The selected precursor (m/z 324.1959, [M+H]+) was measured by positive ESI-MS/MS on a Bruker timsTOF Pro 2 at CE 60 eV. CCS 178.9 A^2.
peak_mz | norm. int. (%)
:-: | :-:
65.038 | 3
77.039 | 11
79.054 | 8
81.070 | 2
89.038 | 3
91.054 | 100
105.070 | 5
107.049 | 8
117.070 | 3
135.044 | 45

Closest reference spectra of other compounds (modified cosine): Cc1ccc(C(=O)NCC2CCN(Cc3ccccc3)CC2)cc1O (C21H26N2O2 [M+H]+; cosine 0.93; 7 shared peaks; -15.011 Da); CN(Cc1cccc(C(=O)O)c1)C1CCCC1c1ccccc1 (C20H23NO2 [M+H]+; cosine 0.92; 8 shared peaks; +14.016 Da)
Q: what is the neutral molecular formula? C21H25NO2
Interpreted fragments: 135.044 C8H7O2+, 107.049 C7H7O+, 105.070 C8H9+, 91.054 C7H7+, 79.054 C6H7+, 77.039 C6H5+
Any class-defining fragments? 91.054 = benzyl/tropylium, 77.039 = phenyl
Inferred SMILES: O=C(O)c1cccc(CNC2(Cc3ccccc3)CCCCC2)c1
